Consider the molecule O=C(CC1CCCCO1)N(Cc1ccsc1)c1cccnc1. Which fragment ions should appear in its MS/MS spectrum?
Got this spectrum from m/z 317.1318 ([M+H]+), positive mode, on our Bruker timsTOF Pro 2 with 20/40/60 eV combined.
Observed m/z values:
85.066[3] (C5H9O+);
97.011[100] (C5H5S+);
121.040[6] (C6H5N2O+);
191.064[35] (C10H11N2S+);
317.133[35] (C17H21N2O2S+)
Ion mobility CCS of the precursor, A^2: 179.0
